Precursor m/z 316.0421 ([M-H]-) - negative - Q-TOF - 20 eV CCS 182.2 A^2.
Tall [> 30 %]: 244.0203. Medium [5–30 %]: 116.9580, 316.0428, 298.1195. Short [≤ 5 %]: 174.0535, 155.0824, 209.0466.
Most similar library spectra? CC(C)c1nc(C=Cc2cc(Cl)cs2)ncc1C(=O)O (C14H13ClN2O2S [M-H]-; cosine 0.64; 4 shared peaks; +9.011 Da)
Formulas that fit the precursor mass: C12H8FN7OS (-0.4 ppm), C13H16ClNO4S (+1.6 ppm), C10H17ClFNO5S (-2.0 ppm), C9H15ClF2N3O3P (-4.4 ppm), C10H14ClF2NO6 (+5.1 ppm); 74 CHNOPSFCl formulas within 10 ppm
What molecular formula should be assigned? C13H16ClNO4S
m/z 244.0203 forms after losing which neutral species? C3H4O2
SMILES: c1cc(Cl)sc1C(=O)N(CCC(=O)O)CC1CCCO1
Putative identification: 3-[1-(5-chlorothiophen-2-yl)-N-[(oxolan-2-yl)methyl]formamido]propanoic acid
